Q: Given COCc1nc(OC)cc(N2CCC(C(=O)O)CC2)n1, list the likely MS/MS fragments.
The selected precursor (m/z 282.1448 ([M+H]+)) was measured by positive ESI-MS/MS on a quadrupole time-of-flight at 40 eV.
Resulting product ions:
over 30%	82.030 82.066 128.072
5 to 30%	123.056 133.077 149.071 182.093 190.098 204.114 236.140 250.120 282.145
up to 5%	93.046 151.075 165.100 176.083 182.081 203.106 218.093 264.135
Ion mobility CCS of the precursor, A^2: 167.0
